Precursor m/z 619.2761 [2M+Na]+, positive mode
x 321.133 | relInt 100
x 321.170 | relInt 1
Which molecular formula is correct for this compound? C16H18N4O2. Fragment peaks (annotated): 321.133 C16H18N4NaO2+. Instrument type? Bruker timsTOF Pro 2. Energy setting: 60 eV. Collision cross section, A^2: 249.0.
